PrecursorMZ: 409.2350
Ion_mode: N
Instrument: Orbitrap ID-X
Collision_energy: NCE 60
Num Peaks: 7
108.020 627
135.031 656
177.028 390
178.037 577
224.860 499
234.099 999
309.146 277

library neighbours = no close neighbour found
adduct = [M-H]-
candidate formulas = C22H30N6O2 (-1.8 ppm), C14H32ClFN10O (-2.5 ppm), C16H36Cl2N8 (-4.2 ppm); 32 CHNOPSFCl formulas within 5 ppm
formula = C22H30N6O2
fragments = 309.146 C16H17N6O-, 234.099 C10H12N5O2-, 178.037 C6H4N5O2-, 177.028 C6H3N5O2-, 135.031 C5H3N4O-, 108.020 C4H2N3O-
name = Vesatolimod
smiles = CCCCOc1nc(N)c2c(n1)N(Cc1cccc(CN3CCCC3)c1)CC(=O)N2
